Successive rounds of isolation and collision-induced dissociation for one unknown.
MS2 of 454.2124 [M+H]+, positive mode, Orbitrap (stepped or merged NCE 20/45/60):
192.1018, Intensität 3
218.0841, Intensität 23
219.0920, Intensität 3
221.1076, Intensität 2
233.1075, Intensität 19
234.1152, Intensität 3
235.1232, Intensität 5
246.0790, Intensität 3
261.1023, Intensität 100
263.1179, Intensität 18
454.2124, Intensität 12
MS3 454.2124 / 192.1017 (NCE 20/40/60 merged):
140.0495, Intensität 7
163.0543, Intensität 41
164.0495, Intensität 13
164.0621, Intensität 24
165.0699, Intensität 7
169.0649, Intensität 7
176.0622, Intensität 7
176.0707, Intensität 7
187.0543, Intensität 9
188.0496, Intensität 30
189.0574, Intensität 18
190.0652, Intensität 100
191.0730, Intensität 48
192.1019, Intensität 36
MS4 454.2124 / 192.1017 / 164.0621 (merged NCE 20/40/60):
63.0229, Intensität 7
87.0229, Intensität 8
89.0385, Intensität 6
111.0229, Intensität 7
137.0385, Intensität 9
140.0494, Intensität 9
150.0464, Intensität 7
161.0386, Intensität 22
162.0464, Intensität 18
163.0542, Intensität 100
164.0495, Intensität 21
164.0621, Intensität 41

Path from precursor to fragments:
C28H28N3O3+, minus C17H14N2O gives C11H14NO2+
Q: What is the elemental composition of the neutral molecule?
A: C28H27N3O3
Q: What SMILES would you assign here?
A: COc1cc2c(cc1OC)CN(C(=O)C=Cc1c(-c3ccccc3)n(C)c3ncccc13)CC2
Q: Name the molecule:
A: SIS3 free base
